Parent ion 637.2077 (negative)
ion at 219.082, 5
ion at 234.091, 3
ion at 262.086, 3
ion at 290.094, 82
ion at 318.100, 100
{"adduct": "[2M-H]-", "neutral_mass": "319.1069", "formula": "C17H13N5O2", "smiles": "Cc1cccc2cc(C(=O)Nc3cccc(-c4nnn[nH]4)c3)oc12", "instrument": "Bruker timsTOF Pro 2", "collision_energy": "40 eV", "ccs": "257.6"}
